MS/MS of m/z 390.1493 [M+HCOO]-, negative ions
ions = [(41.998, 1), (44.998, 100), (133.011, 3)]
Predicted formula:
C18H23N3O2S
Top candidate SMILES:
CC(=O)N(C)C1CCN(C(=O)NCc2csc3ccccc23)CC1
MS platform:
Orbitrap ID-X
Energy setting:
NCE 60
